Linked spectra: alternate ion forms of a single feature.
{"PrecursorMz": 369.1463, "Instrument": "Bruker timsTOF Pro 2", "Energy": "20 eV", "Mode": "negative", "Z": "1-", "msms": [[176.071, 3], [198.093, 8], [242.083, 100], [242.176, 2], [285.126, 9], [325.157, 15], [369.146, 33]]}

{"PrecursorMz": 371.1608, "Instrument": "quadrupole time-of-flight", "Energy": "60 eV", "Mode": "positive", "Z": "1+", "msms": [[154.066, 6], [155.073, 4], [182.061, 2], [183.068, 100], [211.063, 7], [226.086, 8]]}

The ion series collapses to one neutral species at 370.1536 from 369.1463 as [M-H]-; 370.1535 from 371.1608 as [M+H]+.
1. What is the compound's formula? C20H22N2O5
2. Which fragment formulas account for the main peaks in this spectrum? from the [M-H]- precursor, 325.157 C19H21N2O3-, 285.126 C16H17N2O3-, 198.093 C13H12NO-, 176.071 C10H10NO2-
3. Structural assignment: COc1cccc(Nc2ccccc2C(=O)N2CCOC(CC(=O)O)C2)c1
